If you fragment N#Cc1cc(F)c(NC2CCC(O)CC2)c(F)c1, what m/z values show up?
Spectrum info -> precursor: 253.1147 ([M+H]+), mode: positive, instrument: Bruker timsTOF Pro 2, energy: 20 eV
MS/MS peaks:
mz,intensity,formula
77.040,9,
79.053,6,C6H7+
79.056,4,
81.070,50,C6H9+
155.043,98,C7H5F2N2+
235.105,2,C13H13F2N2+
253.116,100,C13H15F2N2O+
CCS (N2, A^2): 161.8
